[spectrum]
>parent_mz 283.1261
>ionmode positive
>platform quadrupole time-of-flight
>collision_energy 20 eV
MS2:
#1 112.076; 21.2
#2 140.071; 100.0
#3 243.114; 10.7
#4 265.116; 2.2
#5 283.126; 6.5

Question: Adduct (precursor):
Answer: [M+H]+
Question: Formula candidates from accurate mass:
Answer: C16H20ClFO (+0.5 ppm), C9H22N4O2S2 (+1.4 ppm), C14H16F2N2O2 (+3.0 ppm), C8H18N4O7 (+4.5 ppm), C9H17ClF2N6 (+6.0 ppm); 25 CHNOPSFCl formulas within 10 ppm
Question: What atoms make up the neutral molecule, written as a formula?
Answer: C14H16F2N2O2
Question: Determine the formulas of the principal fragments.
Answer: 243.114 C14H15N2O2+; 140.071 C7H10NO2+; 112.076 C6H10NO+
Question: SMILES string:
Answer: C1CNC(=O)CC1(C)C(=O)Nc1ccccc1C(F)F
